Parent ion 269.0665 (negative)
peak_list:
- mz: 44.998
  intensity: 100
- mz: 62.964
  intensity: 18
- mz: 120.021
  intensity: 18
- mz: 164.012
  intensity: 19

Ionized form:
[M+HCOO]-
Possible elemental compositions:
C9H14F2O2S (+0.2 ppm), C11H12O5 (-0.8 ppm), C7H8F4N4 (-0.9 ppm), C6H13ClN4O3 (+3.0 ppm), C12H16S2 (-4.7 ppm)
What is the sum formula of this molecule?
C11H12O5
Neutral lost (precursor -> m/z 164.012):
C4H9O3
Output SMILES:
COc1cc(O)c2c(c1)C(O)C(C)OC2=O
Instrument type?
Orbitrap ID-X
Which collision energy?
60% (normalized)
